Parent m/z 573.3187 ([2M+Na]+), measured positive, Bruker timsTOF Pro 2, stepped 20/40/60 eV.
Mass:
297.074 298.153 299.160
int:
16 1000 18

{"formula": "C15H21N3O2", "fragments": "298.153 C15H21N3NaO2+"}
